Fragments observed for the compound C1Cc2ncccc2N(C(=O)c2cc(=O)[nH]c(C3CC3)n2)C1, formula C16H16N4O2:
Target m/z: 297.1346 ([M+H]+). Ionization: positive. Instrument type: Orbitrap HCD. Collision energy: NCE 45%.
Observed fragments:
68.049,181 "C4H6N+"
119.060,111 "C7H7N2+"
133.076,483 "C8H9N2+"
134.084,999 "C8H10N2+"
135.092,228 "C8H11N2+"
161.071,79 "C9H9N2O+"
202.098,314 "C11H12N3O+"
297.135,232 "C16H17N4O2+"
